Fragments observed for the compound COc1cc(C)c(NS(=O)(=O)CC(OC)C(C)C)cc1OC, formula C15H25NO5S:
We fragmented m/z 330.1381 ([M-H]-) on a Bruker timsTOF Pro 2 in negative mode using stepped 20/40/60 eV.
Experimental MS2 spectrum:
-----
63.9621  2 <O2S->,
64.9727  3,
107.0360  6,
107.0395  6,
118.0305  4,
135.0329  5,
135.0352  6 <C4H9NO2S->,
136.0397  11,
136.0426  5 <C4H10NO2S->,
150.0570  17 <C8H8NO2->,
165.0582  4 <C6H13O3S->,
268.0656  4 <C12H14NO4S->,
300.0915  100 <C13H18NO5S->,
301.1043  3,
315.1137  68 <C14H21NO5S->,
330.1392  69 <C15H24NO5S->
-----
